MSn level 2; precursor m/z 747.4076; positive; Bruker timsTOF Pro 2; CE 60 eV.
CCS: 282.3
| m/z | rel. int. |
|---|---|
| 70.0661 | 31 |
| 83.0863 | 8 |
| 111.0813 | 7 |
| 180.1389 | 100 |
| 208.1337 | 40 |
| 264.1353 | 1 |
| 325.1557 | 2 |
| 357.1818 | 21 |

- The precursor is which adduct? [2M+H]+
- Which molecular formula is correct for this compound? C20H27N3O4
- Structure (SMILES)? COc1ccc(C(N)=O)cc1NC(=O)C1CCCN1C(=O)C1CCCCC1
